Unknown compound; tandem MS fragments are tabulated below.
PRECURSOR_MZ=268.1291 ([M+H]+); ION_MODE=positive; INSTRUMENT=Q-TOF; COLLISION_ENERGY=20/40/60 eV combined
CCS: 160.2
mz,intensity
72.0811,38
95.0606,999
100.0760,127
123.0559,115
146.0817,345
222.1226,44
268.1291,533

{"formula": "C12H17N3O4", "smiles": "CC1CN(C(=O)Cc2cnn(C)c2)CC(C(=O)O)O1"}
